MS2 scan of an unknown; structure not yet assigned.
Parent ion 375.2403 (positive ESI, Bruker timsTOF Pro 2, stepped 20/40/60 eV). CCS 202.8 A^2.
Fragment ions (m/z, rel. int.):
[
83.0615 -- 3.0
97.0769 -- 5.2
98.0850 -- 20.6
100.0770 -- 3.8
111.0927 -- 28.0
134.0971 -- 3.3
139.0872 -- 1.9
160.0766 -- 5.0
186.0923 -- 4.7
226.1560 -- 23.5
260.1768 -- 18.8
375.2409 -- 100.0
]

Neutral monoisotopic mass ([M+H]+): 375.2403 - 1.0073 = 374.2330 Da
We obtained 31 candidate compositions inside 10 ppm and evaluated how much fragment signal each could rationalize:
C18H35N2O4P -1.1 ppm, 92%
C20H30N4O3 +3.3 ppm, 100%
C20H30F4N2 -4.0 ppm, 95%
C14H31N8O2P +6.1 ppm, 92%
Unlike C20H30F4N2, C20H30N4O3 can explain m/z 100.0770, namely as C5H10NO+.
The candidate C20H30N4O3 wins on explained fragment intensity; error +3.3 ppm, RDBE 8.
My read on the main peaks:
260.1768 C15H22N3O+, loss of C5H9NO2
226.1560 C11H20N3O2+, loss of C9H11NO
186.0923 C12H12NO+, loss of C8H19N3O2
160.0766 C10H10NO+, loss of C10H21N3O2
111.0927 C6H11N2+, loss of C14H20N2O3
98.0850 C5H10N2+, loss of C15H21N2O3
97.0769 C5H9N2+, loss of C15H22N2O3
The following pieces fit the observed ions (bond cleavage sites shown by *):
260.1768 *CN1CCN(CC(=O)Nc2ccc(C)c(C)c2)CC1
226.1560 *CN1CCN(CC(=O)N2CCOCC2)CC1
160.0766 *CC(=O)Nc1ccc(C)c(C)c1
111.0927 *CN1CCN(C*)CC1
The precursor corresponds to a C20H30N4O3 species with structure Cc1ccc(NC(=O)CN2CCN(CC(=O)N3CCOCC3)CC2)cc1C.
